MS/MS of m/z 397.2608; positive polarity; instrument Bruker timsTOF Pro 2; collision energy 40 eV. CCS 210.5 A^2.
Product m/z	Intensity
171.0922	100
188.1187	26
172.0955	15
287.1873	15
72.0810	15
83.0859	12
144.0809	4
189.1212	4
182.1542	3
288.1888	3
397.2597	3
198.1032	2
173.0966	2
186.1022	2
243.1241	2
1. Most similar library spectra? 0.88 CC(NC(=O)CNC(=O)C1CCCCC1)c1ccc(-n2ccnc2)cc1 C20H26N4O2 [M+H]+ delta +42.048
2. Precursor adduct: [M+H]+
3. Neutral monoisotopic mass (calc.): 396.2525
4. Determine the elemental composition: C23H32N4O2
5. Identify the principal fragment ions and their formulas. 287.1873 C16H23N4O+, 188.1187 C11H14N3+, 182.1542 C11H20NO+, 171.0922 C11H11N2+, 83.0859 C6H11+, 72.0810 C4H10N+
6. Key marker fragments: 72.0810 = valine immonium
7. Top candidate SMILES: CC(NC(=O)C(NC(=O)C1CCCCC1)C(C)C)c1ccc(-n2ccnc2)cc1
